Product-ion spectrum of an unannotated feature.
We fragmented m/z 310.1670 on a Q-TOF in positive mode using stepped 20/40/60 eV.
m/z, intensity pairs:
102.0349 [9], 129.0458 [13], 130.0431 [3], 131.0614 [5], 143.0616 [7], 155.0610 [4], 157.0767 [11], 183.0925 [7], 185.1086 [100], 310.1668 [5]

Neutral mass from [M+H]+: 310.1670 - 1.0073 = 309.1597 Da.
10 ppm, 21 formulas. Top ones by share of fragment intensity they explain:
C14H20FN5O2 -1.2 ppm, 93%
C17H19N5O +2.5 ppm, 100%
C15H24N3O2P -2.9 ppm, 93%
Best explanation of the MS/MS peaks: C17H19N5O (+2.5 ppm, RDBE 11).
Top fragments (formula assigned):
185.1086 C12H13N2+, loss of C5H7N3O
183.0925 C12H11N2+, loss of C5H9N3O
157.0767 C10H9N2+, loss of C7H11N3O
143.0616 C9H7N2+, loss of C8H13N3O
131.0614 C8H7N2+, loss of C9H13N3O
129.0458 C8H5N2+, loss of C9H15N3O
102.0349 C7H4N+, loss of C10H16N4O
Fragment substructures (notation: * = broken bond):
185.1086 *C1CCCN(c2ccc(C#N)cc2)C1
183.0925 *C1CCCN(c2ccc(C#N)cc2)C1
102.0349 *c1ccc(C#N)cc1
In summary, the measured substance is CNC(=O)c1ccn(C2CCCN(c3ccc(C#N)cc3)C2)n1, of composition C17H19N5O.
